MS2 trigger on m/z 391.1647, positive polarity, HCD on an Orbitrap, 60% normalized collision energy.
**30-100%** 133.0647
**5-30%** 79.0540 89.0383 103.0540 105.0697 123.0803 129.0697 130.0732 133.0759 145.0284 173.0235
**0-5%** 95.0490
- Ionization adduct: [M+H]+
- Elemental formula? C23H22N2O4
- What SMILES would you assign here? CCc1ccc(C(=O)N2CCN(C(=O)c3coc(=O)c4ccccc34)CC2)cc1
